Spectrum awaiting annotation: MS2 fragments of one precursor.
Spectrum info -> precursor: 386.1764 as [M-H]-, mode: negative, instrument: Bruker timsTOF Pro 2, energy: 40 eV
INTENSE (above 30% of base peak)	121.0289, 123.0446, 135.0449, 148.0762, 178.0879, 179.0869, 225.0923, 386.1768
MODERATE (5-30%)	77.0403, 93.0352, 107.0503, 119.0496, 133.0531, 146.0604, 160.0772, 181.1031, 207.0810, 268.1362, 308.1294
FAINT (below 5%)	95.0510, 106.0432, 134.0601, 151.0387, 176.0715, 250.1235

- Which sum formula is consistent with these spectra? C25H25NO3
- Moieties: amide; phenol; benzene ring; morpholine
- Tentative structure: O=C(CC(c1ccccc1)c1ccccc1)N1CCOC(c2cccc(O)c2)C1
